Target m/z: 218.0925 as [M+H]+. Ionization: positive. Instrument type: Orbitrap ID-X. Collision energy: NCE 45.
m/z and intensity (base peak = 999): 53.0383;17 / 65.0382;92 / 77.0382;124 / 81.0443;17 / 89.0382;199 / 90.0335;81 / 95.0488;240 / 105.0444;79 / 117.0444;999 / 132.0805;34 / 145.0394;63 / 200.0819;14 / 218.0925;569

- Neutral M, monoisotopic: 217.0851
- What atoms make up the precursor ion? C11H12N3O2+
- For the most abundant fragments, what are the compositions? 77.0382 C6H5+
- Formula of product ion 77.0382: C6H5+
- Lost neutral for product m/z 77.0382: C5H7N3O2
- Which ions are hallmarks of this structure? 77.0382 = phenyl
- What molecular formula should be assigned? C11H11N3O2
- double_bond_equivalents: 8
- Substructure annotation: carboxylic acid; benzene ring
- SMILES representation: CCc1nc(C(=O)O)nn1-c1ccccc1
